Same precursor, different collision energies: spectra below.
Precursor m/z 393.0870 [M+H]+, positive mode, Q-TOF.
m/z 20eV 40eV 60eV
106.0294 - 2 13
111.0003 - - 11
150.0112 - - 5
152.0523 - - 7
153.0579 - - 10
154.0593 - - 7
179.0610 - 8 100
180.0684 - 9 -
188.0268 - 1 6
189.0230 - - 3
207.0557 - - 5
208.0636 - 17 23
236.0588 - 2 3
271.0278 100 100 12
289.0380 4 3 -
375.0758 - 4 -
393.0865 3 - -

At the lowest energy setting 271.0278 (C14H8ClN2O2+) is the base peak; at the highest, 179.0610 (C12H7N2+) is.
Fragments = 271.0278 C14H8ClN2O2+; 179.0610 C12H7N2+; 111.0003 C6H4Cl+
Formula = C19H13ClN6O2
Smiles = Cc1n[nH]c(NC(=O)c2cc(-c3ccco3)n(-c3cccc(Cl)c3)n2)c1C#N
